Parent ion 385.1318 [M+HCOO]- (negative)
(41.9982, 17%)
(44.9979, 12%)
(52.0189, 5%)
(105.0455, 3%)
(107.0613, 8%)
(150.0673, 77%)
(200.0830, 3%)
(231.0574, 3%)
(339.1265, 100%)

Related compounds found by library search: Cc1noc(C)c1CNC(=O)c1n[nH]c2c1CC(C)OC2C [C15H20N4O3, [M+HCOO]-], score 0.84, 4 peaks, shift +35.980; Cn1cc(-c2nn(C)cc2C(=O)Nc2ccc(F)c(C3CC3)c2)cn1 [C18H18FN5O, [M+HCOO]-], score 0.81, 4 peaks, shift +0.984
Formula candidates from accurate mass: C18H17FN4O2 (+0.1 ppm), C12H22ClF5N2O (-1.4 ppm), C13H18ClFN8 (+2.6 ppm); 31 CHNOPSFCl formulas within 5 ppm
What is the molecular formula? C18H17FN4O2
Any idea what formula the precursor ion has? C19H18FN4O4-
MS2 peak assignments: 339.1265 C18H16FN4O2-, 150.0673 C7H8N3O-, 107.0613 C6H7N2-, 52.0189 C3H2N-, 41.9982 CNO-
Parent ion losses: CH2O2 (formic acid from the adduct) to 339.1265
Notable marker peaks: 41.9982 = cyanate
SMILES: O=C(NCCc1coc(-c2ccc(F)cc2)n1)c1n[nH]c2c1CCC2
Instrument: Orbitrap ID-X, MSn scans merged into one pseudo-MS2
Energy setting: stepped or merged NCE 15/20/40/60
